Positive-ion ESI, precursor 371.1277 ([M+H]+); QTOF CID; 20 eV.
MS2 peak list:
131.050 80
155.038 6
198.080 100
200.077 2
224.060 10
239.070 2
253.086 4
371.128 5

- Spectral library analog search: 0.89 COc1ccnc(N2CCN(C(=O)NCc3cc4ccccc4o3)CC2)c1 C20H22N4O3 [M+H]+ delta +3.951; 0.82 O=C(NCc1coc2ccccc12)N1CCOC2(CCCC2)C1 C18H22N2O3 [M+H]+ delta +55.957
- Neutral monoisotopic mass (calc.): 370.1197
- What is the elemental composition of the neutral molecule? C19H19ClN4O2
- Which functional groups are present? urea, benzene ring, pyridine, piperazine, furan, aryl chloride
- Structure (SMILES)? O=C(NCc1cc2ccccc2o1)N1CCN(c2ccc(Cl)cn2)CC1
